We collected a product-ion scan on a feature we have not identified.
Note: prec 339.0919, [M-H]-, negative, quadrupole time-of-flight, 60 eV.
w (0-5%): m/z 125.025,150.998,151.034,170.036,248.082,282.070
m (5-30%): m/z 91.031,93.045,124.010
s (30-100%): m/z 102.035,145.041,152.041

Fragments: 152.041 C7H8N2S-, 151.034 C7H7N2S-, 150.998 C6H3N2OS-, 145.041 C8H5N2O-, 124.010 C5H4N2S-, 102.035 C7H4N-
Formula: C17H16N4O2S
Smiles: Cc1nnc(-c2ccccc2C(=O)Nc2nc3c(s2)CCCC3)o1
